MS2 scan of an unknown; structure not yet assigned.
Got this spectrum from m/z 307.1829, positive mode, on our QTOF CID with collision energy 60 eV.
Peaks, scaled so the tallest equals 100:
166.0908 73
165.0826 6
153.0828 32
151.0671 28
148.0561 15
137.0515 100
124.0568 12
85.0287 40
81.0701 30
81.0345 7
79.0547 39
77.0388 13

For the [M+H]+ case the neutral comes to 307.1829 - 1.0073 = 306.1756 Da.
Mass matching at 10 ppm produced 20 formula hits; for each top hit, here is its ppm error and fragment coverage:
C15H28FO3P -1.3 ppm, 56%
C18H27O2P +2.5 ppm, 93%
C17H23FN2O2 +4.1 ppm, 100%
C15H31O2PS -8.5 ppm, 63%
C10H20F2N8O +9.2 ppm, 62%
Second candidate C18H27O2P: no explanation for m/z 148.0561. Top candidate C17H23FN2O2: C9H7FN+.
The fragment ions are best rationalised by C17H23FN2O2 (delta +4.1 ppm, RDBE 7).
Going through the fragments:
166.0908 C9H11FN2+, loss of C8H13O2
153.0828 C8H10FN2+, loss of C9H14O2
151.0671 C8H8FN2+, loss of C9H16O2
137.0515 C7H6FN2+, loss of C10H18O2
85.0287 C4H5O2+, loss of C13H19FN2
81.0701 C6H9+, loss of C11H15FN2O2
79.0547 C6H7+, loss of C11H17FN2O2
So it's CN1CCCN(C(=O)CCC2CCCO2)c2cc(F)ccc21, which fits C17H23FN2O2.
